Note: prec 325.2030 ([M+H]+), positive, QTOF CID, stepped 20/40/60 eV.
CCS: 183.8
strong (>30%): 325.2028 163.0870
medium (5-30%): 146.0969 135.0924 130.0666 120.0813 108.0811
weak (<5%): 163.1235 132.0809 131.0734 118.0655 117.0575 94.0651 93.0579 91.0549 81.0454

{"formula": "C19H24N4O", "smiles": "O=C(c1n[nH]c2c1CCCCC2)N1CCCC(c2ccncc2)C1", "name": "4-(1-{1H,4H,5H,6H,7H,8H-cyclohepta[c]pyrazole-3-carbonyl}piperidin-3-yl)pyridine"}
